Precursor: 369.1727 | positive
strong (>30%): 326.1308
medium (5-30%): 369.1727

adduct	[M+H]+
formula	C20H21FN4O2
fragments	326.1308 C18H17FN3O2+
rdbe	12
smiles	CN1CC(C(=O)N2CCN(c3cncc(F)c3)CC2)c2ccccc2C1=O
instrument	Bruker timsTOF Pro 2
collision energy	20 eV
ccs	173.1
